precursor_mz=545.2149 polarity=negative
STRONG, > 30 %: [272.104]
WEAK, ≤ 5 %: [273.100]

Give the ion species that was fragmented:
[2M-H]-
If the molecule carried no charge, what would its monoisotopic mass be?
273.1113
Write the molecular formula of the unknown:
C14H15N3O3
Instrument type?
Bruker timsTOF Pro 2
Collision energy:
20 eV
CCS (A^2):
227.6
